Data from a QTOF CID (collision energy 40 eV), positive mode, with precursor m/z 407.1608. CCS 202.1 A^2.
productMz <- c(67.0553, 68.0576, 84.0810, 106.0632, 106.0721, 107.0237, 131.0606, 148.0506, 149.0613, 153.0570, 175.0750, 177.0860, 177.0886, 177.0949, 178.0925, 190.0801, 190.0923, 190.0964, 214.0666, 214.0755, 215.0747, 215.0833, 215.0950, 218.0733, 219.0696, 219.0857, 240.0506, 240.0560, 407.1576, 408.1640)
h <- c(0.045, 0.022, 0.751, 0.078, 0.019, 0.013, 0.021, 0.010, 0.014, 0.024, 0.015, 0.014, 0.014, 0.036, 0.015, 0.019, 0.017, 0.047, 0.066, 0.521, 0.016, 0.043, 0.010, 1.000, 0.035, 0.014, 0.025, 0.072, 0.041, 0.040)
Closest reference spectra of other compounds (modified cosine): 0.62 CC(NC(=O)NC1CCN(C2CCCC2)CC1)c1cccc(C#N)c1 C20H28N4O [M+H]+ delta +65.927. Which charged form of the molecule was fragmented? [M+Na]+. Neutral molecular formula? C19H21FN6O2. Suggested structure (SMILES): Cc1nc(C2(NC(=O)Nc3cc(C)n(-c4cccc(F)c4)n3)CCCC2)no1. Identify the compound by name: 3-[1-(3-fluorophenyl)-5-methyl-1H-pyrazol-3-yl]-1-[1-(5-methyl-1,2,4-oxadiazol-3-yl)cyclopentyl]urea.
